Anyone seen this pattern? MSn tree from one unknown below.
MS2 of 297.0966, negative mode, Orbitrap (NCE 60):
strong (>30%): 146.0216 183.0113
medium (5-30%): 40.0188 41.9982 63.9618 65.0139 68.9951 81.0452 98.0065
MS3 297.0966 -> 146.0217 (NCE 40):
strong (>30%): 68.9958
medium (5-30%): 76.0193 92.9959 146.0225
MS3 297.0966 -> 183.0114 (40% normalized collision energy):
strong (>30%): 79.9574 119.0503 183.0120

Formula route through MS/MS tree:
C13H12F3N4O- -(C7H9N3O)-> C6H3F3N-
ADDUCT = [M-H]-
FORMULA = C13H13F3N4O
SMILES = Cc1cc(C(=O)NC(C)c2ccc(C(F)(F)F)nc2)n[nH]1
